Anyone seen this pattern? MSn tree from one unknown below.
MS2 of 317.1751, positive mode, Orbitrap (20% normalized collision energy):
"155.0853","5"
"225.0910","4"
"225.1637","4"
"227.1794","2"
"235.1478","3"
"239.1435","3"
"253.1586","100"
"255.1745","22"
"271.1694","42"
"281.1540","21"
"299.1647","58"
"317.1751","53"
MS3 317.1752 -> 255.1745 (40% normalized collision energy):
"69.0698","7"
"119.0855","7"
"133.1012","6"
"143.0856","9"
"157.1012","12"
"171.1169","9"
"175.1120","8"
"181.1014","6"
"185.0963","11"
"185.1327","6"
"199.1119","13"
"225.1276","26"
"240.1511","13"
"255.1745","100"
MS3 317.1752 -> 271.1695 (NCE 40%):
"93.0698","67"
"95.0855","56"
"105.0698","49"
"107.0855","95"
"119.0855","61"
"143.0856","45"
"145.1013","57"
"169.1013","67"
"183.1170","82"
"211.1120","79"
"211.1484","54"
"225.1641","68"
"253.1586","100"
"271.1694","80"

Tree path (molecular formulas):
C19H25O4+ -(CH2O3)-> C18H23O+
C19H25O4+ -(CH2O2)-> C18H23O2+
adduct: [M+H]+
formula: C19H24O4
smiles: C=CC1(C)C=C2C(=O)OC(=O)C3=C(CCCC3(C)C)C2(O)CC1
name: 11a-Hydroxy-4,4,9-trimethyl-9-vinyl-1,2,3,4,9,10,11,11a-octahydrodibenzo[c,e]oxepine-5,7-dione
